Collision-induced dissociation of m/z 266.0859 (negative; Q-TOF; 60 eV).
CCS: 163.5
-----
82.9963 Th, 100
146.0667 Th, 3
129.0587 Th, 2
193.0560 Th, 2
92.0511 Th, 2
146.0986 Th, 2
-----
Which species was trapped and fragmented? [M-H]-. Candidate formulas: C13H17NO3S (+1.0 ppm), C11H14FN5S (-8.3 ppm), C13H14FNO4 (+9.3 ppm); 18 CHNOPSFCl formulas within 10 ppm. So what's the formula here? C13H17NO3S. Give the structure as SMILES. O=C(O)CCC1CCCCN1C(=O)c1ccsc1.
